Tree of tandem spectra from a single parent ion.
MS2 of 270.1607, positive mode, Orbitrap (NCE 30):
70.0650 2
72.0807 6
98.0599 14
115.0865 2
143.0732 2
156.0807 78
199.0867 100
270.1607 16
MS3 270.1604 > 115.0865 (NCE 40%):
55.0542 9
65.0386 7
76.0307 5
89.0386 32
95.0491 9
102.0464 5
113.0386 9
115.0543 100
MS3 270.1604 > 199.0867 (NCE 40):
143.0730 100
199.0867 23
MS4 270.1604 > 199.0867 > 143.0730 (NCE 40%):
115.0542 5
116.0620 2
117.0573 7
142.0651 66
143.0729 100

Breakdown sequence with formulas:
C16H20N3O+ -(C11H9N)-> C5H11N2O+
C16H20N3O+ -(C4H9N)-> C12H11N2O+ -(C2H2NO)-> C10H9N+
- State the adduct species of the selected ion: [M+H]+
- Determine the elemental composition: C16H19N3O
- Canonical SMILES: O=C(NCCc1ccc2ncccc2c1)N1CCCC1
